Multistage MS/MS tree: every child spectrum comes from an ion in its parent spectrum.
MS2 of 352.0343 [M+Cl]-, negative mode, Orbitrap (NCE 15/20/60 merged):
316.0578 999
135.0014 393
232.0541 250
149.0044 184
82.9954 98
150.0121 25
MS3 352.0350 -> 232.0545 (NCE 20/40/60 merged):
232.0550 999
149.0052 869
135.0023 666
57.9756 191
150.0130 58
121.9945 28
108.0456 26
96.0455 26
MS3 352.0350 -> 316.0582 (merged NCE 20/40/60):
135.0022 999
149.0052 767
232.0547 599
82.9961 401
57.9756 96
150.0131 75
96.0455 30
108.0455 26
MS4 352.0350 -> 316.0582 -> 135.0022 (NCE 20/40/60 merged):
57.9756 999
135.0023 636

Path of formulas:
C15H15ClN3OS2- -(C4H5ClS)-> C11H10N3OS-
C15H15ClN3OS2- -(ClH)-> C15H14N3OS2- -(C9H11NOS)-> C6H3N2S-
formula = C15H15N3OS2
smiles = OC(CNc1nc2cnccc2s1)(c1cccs1)C1CC1
